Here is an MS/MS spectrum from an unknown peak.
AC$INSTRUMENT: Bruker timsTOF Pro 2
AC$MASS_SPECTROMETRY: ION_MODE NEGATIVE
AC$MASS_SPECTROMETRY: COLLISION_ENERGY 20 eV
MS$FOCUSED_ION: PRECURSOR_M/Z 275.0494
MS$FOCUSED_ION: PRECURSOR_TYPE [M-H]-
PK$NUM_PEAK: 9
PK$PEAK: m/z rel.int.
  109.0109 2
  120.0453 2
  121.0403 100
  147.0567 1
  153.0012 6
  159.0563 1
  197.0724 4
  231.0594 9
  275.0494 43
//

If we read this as [M-H]-, the neutral should be 275.0494 + 1.0073 = 276.0567 Da.
Candidates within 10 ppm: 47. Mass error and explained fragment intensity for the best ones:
C13H12N2O3S -0.7 ppm, 100%
C7H13N6O2PS +3.1 ppm, 100%
C10H13FN2O4S -4.8 ppm, 100%
Coverage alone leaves C13H12N2O3S and C7H13N6O2PS tied. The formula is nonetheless C13H12N2O3S (-0.7 ppm, RDBE 9).
Can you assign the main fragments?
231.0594 C12H11N2OS-, loss of carbon dioxide (CO2)
153.0012 C7H5O2S-, loss of C6H6N2O
121.0403 C6H5N2O-, loss of C7H6O2S
Substructure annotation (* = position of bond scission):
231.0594 *CC(NC(=O)c1cccnc1)c1cccs1
153.0012 *C(CC(=O)O)c1cccs1
121.0403 *NC(=O)c1cccnc1
Result: 3-[(pyridin-3-yl)formamido]-3-(thiophen-2-yl)propanoic acid | C13H12N2O3S | O=C(O)CC(NC(=O)c1cccnc1)c1cccs1
